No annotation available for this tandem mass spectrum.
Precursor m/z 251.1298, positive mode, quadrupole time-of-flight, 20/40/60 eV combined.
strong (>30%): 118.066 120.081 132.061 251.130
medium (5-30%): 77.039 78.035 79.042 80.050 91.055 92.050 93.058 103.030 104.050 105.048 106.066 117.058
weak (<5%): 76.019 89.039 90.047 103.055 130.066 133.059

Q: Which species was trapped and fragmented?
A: [M+H]+
Q: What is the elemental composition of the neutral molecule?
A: C15H14N4
Q: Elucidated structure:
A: c1ccc(C#N)c(N2CCC(c3ccncc3)C2)n1
Q: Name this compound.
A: 2-[3-(pyridin-4-yl)pyrrolidin-1-yl]pyridine-3-carbonitrile
